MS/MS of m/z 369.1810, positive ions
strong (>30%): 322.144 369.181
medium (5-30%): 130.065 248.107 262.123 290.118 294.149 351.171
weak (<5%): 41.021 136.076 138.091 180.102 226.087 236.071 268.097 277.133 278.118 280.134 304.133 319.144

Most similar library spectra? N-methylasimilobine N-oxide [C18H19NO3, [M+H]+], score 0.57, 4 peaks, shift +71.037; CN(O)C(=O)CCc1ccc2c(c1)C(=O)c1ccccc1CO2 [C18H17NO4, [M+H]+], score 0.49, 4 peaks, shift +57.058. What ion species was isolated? [M+H]+. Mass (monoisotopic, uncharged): 368.1736. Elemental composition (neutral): C21H24N2O4. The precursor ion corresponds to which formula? C21H25N2O4+. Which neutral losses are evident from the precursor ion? H2O (water) to 351.171. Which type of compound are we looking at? Vobasan alkaloids. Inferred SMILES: CC=C1C[N+](C)([O-])C2Cc3c([nH]c4ccccc34)C(=O)CC1C2C(=O)OC. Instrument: Orbitrap ID-X. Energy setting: NCE 20%.
